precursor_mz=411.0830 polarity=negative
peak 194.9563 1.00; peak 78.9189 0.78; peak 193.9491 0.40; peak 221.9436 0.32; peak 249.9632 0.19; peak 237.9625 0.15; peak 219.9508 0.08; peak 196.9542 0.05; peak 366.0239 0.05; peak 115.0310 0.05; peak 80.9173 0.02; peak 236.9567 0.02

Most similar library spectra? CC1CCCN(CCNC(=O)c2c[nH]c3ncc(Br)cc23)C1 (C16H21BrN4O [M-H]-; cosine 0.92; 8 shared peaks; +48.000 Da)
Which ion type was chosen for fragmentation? [M-H]-
What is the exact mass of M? 412.0899
Which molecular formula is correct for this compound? C20H21BrN4O
Which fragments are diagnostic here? 78.9189 = bromide
Give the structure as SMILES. c1ccc2c(c1)CC(CNC(=O)c1c[nH]c3ncc(Br)cc13)(N(C)C)C2
Which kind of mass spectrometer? Bruker timsTOF Pro 2
Energy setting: 60 eV
CCS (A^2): 195.8
